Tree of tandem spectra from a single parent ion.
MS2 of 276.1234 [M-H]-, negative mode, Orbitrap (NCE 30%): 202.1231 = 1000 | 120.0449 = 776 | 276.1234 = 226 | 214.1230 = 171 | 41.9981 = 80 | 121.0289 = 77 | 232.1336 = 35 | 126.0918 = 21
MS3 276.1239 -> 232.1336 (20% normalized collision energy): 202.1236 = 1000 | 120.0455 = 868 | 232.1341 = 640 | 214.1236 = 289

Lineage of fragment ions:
C15H18NO4- -(CO2)-> C14H18NO2-
FORMULA	C15H19NO4
SMILES	O=C(O)c1ccc(C(=O)N2CCCC2CCCO)cc1
